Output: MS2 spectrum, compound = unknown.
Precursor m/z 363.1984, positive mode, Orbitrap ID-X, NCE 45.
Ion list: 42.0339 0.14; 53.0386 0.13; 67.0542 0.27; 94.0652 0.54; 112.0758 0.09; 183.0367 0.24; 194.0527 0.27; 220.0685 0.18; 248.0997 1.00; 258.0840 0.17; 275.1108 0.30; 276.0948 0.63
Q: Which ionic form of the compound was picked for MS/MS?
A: [M+H]+
Q: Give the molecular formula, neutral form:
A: C19H24F2N4O
Q: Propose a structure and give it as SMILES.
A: CCCC(C)NC(=O)C1CCCN(c2cnc3cc(F)c(F)cc3n2)C1
